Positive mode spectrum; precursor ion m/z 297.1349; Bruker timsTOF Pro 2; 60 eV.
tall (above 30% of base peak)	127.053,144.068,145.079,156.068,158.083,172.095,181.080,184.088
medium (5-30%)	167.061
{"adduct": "[M+H-H2O]+", "formula": "C16H18N4O3", "fragments": "158.083 C10H10N2+, 144.068 C9H8N2+, 127.053 C10H7+", "rdbe": "10", "name": "N-(5-methyl-1,2-oxazol-3-yl)-2-[(2-oxo-1,2,3,4-tetrahydroquinolin-7-yl)amino]propanamide", "smiles": "Cc1cc(NC(=O)C(C)Nc2ccc3c(c2)NC(=O)CC3)no1"}
